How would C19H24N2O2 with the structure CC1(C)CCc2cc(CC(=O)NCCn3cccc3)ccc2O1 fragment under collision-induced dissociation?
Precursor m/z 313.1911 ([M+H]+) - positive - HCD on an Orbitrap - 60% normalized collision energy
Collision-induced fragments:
strong (>30%): 133.0643 [C9H9O+] 157.1006 [C12H13+] 175.1113 [C12H15O+]
medium (5-30%): 44.0493 [C2H6N+] 68.0491 [C4H6N+] 91.0538 [C7H7+] 94.0647 [C6H8N+] 105.0694 [C8H9+] 111.0912 [C6H11N2+] 117.0694 [C9H9+] 119.0487 [C8H7O+] 121.0644 [C8H9O+] 137.0593 190.0858 [C11H12NO2+]
weak (<5%): 81.0695 119.0850 [C9H11+] 129.0694 [C10H9+] 142.0773 [C11H10+] 160.0878 [C11H12O+] 246.1483 [C15H20NO2+]
